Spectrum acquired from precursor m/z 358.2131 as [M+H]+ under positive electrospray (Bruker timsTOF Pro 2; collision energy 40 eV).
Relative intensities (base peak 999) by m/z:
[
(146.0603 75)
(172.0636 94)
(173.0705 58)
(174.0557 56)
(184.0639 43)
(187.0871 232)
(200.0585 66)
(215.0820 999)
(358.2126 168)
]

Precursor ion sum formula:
C20H28N3O3+
What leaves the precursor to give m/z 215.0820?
C8H17NO
What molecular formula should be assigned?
C20H27N3O3
Give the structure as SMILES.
COc1ccc(-n2nc(C(=O)N3CCOC(C(C)(C)C)C3)cc2C)cc1
